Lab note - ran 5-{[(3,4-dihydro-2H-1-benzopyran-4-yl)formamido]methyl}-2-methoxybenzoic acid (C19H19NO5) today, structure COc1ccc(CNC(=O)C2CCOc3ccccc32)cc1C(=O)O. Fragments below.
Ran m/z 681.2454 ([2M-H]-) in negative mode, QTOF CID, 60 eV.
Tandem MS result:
# big peaks (above 30% of base peak)
266.119 [C17H16NO2-]
# mid-size peaks (5-30%)
176.072 [C10H10NO2-] 133.066 [C9H9O-] 119.050 [C8H7O-]
# small peaks (below 5%)
296.130 [C18H18NO3-] 294.113 [C18H16NO3-] 158.060 [C10H8NO-]
CCS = 254.0
